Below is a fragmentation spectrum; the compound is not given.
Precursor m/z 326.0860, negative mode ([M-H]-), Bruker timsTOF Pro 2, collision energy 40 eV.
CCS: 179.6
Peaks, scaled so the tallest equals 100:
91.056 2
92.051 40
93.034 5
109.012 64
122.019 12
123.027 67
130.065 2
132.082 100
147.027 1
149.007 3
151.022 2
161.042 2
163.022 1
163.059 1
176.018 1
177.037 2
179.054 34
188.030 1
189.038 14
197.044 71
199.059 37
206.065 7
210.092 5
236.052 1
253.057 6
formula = C18H17NO3S
smiles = c1ccc(Sc2cc(C)ccc2C(=O)N2CC(C(=O)O)C2)cc1
